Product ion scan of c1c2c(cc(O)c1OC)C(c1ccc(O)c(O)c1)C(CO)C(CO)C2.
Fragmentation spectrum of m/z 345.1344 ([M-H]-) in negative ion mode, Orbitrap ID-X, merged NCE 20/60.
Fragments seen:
109.029/0.10
145.014/0.05
159.045/0.06
241.050/0.60
269.081/0.04
299.091/0.06
345.132/1.00
